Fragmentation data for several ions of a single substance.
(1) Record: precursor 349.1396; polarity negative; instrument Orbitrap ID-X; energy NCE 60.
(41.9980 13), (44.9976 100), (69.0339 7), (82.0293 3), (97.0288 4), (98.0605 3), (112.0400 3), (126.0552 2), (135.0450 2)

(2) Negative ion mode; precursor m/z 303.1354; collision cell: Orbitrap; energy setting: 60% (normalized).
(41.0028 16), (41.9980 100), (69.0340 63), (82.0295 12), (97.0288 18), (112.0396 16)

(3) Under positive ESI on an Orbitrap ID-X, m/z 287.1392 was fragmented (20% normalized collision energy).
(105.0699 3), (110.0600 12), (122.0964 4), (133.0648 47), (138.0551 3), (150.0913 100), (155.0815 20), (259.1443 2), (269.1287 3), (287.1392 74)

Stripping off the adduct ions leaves 304.1414 from 349.1396 as [M+HCOO]-, 304.1427 from 303.1354 as [M-H]-, 304.1425 from 287.1392 as [M+H-H2O]+.
Q: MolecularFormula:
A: C16H20N2O4
Q: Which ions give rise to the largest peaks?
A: from the [M+HCOO]- precursor, 112.0400 C5H6NO2-, 97.0288 C5H5O2-, 69.0339 C4H5O-, 41.9980 CNO-
Q: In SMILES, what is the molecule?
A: Cc1noc(C)c1CC(=O)NCC1(O)CCCc2occc21
